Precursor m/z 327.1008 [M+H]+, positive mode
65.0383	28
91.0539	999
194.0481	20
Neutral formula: C17H15ClN4O
Elucidated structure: N#Cc1cnc(N2CCN(Cc3ccccc3)C(=O)C2)c(Cl)c1
Instrument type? Orbitrap ID-X
Energy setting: NCE 60
